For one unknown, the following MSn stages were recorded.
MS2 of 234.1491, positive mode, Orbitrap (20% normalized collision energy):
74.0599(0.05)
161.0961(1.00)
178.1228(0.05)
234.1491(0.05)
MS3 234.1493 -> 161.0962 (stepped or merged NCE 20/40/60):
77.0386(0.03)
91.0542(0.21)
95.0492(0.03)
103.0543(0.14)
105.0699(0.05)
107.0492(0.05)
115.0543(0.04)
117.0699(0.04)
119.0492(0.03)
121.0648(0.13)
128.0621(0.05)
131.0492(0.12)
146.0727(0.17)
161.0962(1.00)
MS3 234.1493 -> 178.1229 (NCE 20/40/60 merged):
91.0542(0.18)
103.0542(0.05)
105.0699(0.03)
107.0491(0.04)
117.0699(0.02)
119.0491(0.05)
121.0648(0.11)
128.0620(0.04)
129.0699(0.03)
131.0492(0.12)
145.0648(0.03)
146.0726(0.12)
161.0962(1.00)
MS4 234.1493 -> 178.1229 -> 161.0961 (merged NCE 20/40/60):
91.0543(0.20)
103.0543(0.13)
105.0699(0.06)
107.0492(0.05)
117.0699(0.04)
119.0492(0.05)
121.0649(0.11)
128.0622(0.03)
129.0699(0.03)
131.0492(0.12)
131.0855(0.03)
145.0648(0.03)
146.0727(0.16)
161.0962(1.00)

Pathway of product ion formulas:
C14H20NO2+ -(C3H7NO)-> C11H13O+
C14H20NO2+ -(C3H4O)-> C11H16NO+ -(H3N)-> C11H13O+
adduct: [M+H]+
formula: C14H19NO2
class: Benzenoids > Tetralins
smiles: O=C(CC)NC1CCc2cccc(OC)c2C1
name: 8-M-PDOT
